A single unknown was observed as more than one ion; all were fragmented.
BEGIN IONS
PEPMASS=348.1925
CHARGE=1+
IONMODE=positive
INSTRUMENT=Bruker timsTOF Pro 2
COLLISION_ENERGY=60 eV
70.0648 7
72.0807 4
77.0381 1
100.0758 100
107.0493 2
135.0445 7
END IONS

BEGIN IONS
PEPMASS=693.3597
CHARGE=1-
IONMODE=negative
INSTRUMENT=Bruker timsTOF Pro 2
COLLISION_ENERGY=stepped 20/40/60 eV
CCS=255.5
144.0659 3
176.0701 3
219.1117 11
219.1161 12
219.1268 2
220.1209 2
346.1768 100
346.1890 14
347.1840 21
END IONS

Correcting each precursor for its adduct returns 347.1852 from 348.1925 as [M+H]+, 347.1835 from 693.3597 as [2M-H]-.
Which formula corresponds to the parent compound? C18H25N3O4
Annotated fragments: from the [M+H]+ precursor, 135.0445 C8H7O2+; 100.0758 C5H10NO+; 72.0807 C4H10N+; 70.0648 C4H8N+
Report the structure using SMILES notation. Cc1ccc(C(=O)N2CCN(C(=O)CN3CCOCC3)CC2)c(O)c1
